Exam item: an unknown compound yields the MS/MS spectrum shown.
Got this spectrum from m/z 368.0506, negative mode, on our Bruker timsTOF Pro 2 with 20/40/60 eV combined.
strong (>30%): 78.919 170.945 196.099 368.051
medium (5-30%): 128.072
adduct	[M-H]-
formula	C16H20BrNO4
smiles	O=C(O)C1CCN(C(=O)CCCOc2ccccc2Br)CC1
